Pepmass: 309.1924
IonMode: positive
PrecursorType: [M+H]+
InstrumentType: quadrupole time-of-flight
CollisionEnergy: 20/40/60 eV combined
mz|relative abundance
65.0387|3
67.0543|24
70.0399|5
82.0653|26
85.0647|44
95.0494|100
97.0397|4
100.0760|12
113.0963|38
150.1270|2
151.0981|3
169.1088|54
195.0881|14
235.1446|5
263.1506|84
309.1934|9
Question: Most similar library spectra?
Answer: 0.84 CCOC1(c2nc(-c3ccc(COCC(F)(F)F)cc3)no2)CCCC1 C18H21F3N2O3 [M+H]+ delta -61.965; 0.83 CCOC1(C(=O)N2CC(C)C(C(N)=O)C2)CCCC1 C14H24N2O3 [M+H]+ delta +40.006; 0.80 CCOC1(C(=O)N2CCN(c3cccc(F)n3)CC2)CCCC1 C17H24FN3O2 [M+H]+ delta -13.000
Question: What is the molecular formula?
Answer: C15H24N4O3
Question: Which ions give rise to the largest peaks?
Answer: 263.1506 C13H19N4O2+; 169.1088 C7H13N4O+; 95.0494 C6H7O+
Question: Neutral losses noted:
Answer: C2H6O (ethanol) to 263.1506
Question: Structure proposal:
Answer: CCOC1(C(=O)N2CCC(O)(Cn3ccnn3)C2)CCCC1
